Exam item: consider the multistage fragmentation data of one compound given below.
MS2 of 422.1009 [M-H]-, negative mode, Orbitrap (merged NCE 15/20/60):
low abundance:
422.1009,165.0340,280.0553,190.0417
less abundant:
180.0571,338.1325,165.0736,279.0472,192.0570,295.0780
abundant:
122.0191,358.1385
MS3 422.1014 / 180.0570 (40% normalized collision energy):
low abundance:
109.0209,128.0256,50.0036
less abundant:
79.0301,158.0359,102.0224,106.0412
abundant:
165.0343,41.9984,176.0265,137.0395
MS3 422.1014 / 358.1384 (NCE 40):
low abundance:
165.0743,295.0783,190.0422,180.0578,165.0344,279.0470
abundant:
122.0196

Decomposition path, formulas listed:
C19H21FN3O3S2-, minus O2S gives C19H21FN3OS-
- What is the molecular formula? C19H22FN3O3S2
- Predicted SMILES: CC(C)Sc1ccc(CC(=O)Nc2cc3c(cc2F)N(C)S(=O)(=O)N3C)cc1
